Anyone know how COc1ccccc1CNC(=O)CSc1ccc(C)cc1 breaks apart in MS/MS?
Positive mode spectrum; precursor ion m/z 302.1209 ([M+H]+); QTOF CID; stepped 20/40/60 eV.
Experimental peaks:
  65.039 | 4 <C5H5+>
  91.054 | 97 <C7H7+>
  93.070 | 8 <C7H9+>
  121.065 | 100 <C8H9O+>
  137.043 | 2 <C8H9S+>
  149.042 | 5 <C9H9S+>
  166.069 | 3 <C9H12NS+>
  194.064 | 3 <C10H12NOS+>
